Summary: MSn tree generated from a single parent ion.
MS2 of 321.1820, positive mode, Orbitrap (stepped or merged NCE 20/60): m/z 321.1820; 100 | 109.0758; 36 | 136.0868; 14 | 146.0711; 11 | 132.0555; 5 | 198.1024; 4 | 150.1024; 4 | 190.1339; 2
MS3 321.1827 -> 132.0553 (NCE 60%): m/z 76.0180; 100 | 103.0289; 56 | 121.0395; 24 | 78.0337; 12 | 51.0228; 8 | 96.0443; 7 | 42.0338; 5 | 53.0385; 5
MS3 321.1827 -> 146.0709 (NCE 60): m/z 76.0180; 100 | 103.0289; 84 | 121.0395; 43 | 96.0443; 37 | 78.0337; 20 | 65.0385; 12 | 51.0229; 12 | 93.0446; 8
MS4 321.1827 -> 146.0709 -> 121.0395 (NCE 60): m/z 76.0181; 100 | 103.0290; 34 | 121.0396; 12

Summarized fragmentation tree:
C18H21N6+ -(C11H15N3)-> C7H6N3+
C18H21N6+ -(C10H13N3)-> C8H8N3+
1. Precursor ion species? [M+H]+
2. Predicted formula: C18H20N6
3. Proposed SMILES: Cc1ncnc(N2CC3CN(c4cccc(C#N)n4)CC3C2)c1C
